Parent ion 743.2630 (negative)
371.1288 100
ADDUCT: [2M-H]-
NEUTRAL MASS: 372.1355
FORMULA: C16H24N2O6S
INSTRUMENT: Bruker timsTOF Pro 2
COLLISION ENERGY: 20 eV
CCS: 251.9
